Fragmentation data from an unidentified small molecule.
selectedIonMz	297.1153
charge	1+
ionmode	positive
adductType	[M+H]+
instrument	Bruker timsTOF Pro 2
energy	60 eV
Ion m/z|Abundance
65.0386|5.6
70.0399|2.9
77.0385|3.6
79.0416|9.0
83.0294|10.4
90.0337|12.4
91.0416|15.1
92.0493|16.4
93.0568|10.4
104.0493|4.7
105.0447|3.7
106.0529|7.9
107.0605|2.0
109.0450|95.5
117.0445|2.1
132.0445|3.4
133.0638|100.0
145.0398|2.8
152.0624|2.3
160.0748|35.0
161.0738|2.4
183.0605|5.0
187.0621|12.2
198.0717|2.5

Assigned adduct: [M+H]+. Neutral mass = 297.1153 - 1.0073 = 296.1080 Da.
Taking C16H13FN4O from the 35 candidates at 10 ppm (+2.3 ppm error, RDBE 12).
Major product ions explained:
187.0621 C9H7N4O+, loss of C7H7F
132.0445 C8H6NO+, loss of C8H8FN3
109.0450 C7H6F+, loss of C9H8N4O; fluorobenzyl
104.0493 C7H6N+, loss of C9H8FN3O
92.0493 C6H6N+, loss of C10H8FN3O
90.0337 C6H4N+, loss of C10H10FN3O
77.0385 C6H5+, loss of C10H9FN4O; phenyl
Bond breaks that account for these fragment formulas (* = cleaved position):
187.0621 *C(=O)Nc1cccc(-n2cnnc2)c1
109.0450 *Cc1cccc(F)c1
92.0493 *Nc1cccc(*)c1
90.0337 *Nc1cccc(*)c1
In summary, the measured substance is C(C(=O)Nc1cccc(-n2cnnc2)c1)c1cccc(F)c1, of composition C16H13FN4O.
